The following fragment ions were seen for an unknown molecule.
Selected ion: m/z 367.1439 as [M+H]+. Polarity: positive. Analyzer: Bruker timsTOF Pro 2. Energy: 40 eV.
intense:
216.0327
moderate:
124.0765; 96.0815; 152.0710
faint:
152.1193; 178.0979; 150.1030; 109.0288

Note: [M+H]+ assumed; M = 367.1439 - 1.0073 = 366.1366 Da.
Elemental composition C16H22N4O4S (+1.2 ppm, RDBE 8), picked from 93 formulas within 10 ppm.
Product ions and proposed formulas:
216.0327 C8H10NO4S+, loss of C8H13N3
152.1193 C8H14N3+, loss of C8H9NO4S
152.0710 C8H10NO2+, loss of C8H13N3O2S
124.0765 C7H10NO+, loss of C9H13N3O3S
96.0815 C6H10N+, loss of C10H13N3O4S
Substructures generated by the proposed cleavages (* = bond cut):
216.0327 *C(=O)c1cc(S(=O)(=O)N(C)C)oc1C
152.1193 *N1CCCC(c2ccn[nH]2)C1
The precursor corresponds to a C16H22N4O4S species with structure Cc1oc(S(=O)(=O)N(C)C)cc1C(=O)N1CCCC(c2ccn[nH]2)C1.
